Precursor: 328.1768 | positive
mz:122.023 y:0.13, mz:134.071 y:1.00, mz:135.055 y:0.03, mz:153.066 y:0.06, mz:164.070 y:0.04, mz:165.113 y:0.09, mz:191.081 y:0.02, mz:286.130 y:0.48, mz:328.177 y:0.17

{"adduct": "[M+H]+", "candidate_formulas": "C17H21N5O2 (0.0 ppm), C11H27Cl2N7 (-3.0 ppm), C14H22FN5O3 (-3.5 ppm); 14 CHNOPSFCl formulas within 5 ppm", "formula": "C17H21N5O2", "fragments": "286.130 C14H16N5O2+; 134.071 C7H8N3+; 122.023 C6H4NO2+", "neutral_losses": "C3H6 (propene) to 286.130", "smiles": "CC(C)Oc1ccc(C(=O)N(C)C2CN(c3cnccn3)C2)cn1", "instrument": "Orbitrap ID-X", "collision_energy": "NCE 30"}
